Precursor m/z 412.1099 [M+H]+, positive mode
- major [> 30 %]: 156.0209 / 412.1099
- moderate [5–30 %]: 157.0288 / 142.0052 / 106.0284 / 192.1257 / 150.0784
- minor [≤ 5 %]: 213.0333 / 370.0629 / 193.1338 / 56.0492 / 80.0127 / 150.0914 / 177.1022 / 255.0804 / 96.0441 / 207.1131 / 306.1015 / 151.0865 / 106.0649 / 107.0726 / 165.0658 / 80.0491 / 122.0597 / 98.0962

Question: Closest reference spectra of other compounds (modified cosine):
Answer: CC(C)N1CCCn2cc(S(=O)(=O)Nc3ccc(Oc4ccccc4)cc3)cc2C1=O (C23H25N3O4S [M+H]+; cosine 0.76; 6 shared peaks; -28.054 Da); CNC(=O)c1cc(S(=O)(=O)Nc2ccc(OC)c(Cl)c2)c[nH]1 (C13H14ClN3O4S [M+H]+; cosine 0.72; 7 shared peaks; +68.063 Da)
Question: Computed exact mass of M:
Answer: 411.1020
Question: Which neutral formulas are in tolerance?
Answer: C18H22ClN3O4S (+1.6 ppm), C10H20F3N5O7S (-2.3 ppm), C10H18ClF4N7O4 (-4.5 ppm); 106 CHNOPSFCl formulas within 5 ppm
Question: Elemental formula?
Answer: C18H22ClN3O4S
Question: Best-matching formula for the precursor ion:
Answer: C18H23ClN3O4S+
Question: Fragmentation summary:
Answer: 156.0209 C7H7ClNO+; 142.0052 C6H5ClNO+; 106.0284 C6H4NO+
Question: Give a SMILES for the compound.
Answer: COc1ccc(NS(=O)(=O)c2cc3n(c2)CCCN(C(C)C)C3=O)cc1Cl
Question: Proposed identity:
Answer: N-(3-CHLORO-4-METHOXYPHENYL)-1-OXO-2-(PROPAN-2-YL)-1H,2H,3H,4H,5H-PYRROLO[1,2-A][1,4]DIAZEPINE-8-SULFONAMIDE
Question: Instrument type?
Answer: Orbitrap ID-X
Question: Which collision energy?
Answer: stepped or merged NCE 20/45/60
